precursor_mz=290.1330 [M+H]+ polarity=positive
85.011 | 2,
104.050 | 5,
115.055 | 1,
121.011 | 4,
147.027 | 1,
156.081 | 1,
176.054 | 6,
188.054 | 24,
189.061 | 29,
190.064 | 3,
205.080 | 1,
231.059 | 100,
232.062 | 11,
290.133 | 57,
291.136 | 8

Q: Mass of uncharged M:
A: 289.1249
Q: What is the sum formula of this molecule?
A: C15H19N3OS
Q: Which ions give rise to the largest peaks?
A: 231.059 C12H11N2OS+, 189.061 C11H11NS+, 188.054 C11H10NS+, 176.054 C10H10NS+
Q: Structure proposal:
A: Cc1nc(-c2ccccc2)sc1CNC(=O)NC(C)C
Q: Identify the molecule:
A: 1-[(4-methyl-2-phenyl-1,3-thiazol-5-yl)methyl]-3-(propan-2-yl)urea
Q: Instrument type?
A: Bruker timsTOF Pro 2
Q: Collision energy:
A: stepped 20/40/60 eV
Q: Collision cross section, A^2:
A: 172.3
